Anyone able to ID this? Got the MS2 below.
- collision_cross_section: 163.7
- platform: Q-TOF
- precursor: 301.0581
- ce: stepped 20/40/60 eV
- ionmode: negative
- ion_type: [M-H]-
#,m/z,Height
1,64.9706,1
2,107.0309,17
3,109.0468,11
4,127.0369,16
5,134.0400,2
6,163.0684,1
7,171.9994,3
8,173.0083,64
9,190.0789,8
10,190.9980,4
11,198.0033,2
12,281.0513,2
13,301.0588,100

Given [M-H]-, one obtains M = 301.0581 + 1.0073 = 302.0654 Da.
Considering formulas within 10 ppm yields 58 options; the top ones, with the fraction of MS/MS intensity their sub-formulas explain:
C12H16FN2O2PS -0.1 ppm, 100%
C11H12F2N4O2S +1.6 ppm, 100%
C10H11FN4O6 -2.9 ppm, 99%
C6H13ClF2N8S +4.4 ppm, 99%
C10H16F2O6S +6.0 ppm, 97%
Parsimony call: C11H12F2N4O2S (+1.6 ppm, RDBE 7) beats C12H16FN2O2PS, which covers the fragments equally but needs more heteroatom kinds.
Assign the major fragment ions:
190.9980 C7H5F2O2S-, loss of C4H6N4
173.0083 C7H6FO2S-, loss of C4H5FN4
127.0369 C7H5F2-, loss of C4H6N4O2S
Interpreted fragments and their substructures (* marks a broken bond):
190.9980 *S(=O)(=O)c1cc(C)c(F)cc1F
127.0369 *c1cc(C)c(F)cc1F
These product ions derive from Fc1cc(F)c(C)cc1S(=O)(=O)NCc1nncn1C, molecular formula C11H12F2N4O2S.
